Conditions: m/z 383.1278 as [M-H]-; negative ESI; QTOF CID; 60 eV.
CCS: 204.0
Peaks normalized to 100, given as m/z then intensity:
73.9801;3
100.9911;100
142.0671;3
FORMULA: C20H21ClN4O2
SMILES: N#CC1(c2ccc(C(=O)NC3CC(Cn4cc(Cl)cn4)CC3O)cc2)CC1
